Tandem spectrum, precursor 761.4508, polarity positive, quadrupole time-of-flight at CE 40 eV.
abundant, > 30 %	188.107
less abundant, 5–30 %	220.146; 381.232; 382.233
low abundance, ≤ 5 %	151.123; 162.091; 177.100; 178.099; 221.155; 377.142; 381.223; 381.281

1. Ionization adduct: [2M+H]+
2. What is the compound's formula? C22H28N4O2
3. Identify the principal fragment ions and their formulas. 220.146 C12H18N3O+, 188.107 C12H14NO+, 178.099 C9H12N3O+, 162.091 C10H12NO+
4. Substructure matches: lactam, urea, benzene ring, piperidine
5. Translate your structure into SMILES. C1CCN(c2ccc(C(C)NC(=O)N3CCC(n4cccc4)CC3)cc2)C1=O
